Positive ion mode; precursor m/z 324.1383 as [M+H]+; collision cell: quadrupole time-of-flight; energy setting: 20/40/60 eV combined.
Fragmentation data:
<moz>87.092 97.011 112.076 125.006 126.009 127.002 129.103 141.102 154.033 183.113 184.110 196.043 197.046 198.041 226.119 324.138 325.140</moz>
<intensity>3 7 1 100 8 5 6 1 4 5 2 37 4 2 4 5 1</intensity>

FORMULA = C15H21N3O3S
SMILES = CC(=O)N1CCN(C(=O)CCNC(=O)c2sccc2C)CC1
NAME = N-[3-(4-acetylpiperazin-1-yl)-3-oxopropyl]-3-methylthiophene-2-carboxamide
